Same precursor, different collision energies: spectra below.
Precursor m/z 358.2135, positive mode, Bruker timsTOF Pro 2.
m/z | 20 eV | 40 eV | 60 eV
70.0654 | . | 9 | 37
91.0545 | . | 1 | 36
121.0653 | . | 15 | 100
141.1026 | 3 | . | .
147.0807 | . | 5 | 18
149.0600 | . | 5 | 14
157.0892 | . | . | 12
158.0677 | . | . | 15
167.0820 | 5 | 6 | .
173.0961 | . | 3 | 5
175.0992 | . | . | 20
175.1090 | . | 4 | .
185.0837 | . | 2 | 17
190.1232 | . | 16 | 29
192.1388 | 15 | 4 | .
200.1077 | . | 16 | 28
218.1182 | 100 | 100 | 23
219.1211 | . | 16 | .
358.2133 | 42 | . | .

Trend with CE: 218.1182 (C13H16NO2+) dominant early, 121.0653 (C8H9O+) dominant late.
Precursor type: [M+H]+. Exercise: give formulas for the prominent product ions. 218.1182 C13H16NO2+, 200.1077 C13H14NO+, 192.1388 C12H18NO+, 190.1232 C12H16NO+, 185.0837 C12H11NO+, 175.0992 C11H13NO+, 157.0892 C11H11N+, 147.0807 C10H11O+. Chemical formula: C20H27N3O3. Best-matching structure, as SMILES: COc1cccc(CC2CCCN2C(=O)NC2CCN(C3CC3)C2=O)c1. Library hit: N-(1-cyclopropyl-2-oxopyrrolidin-3-yl)-2-[(3-methoxyphenyl)methyl]pyrrolidine-1-carboxamide.
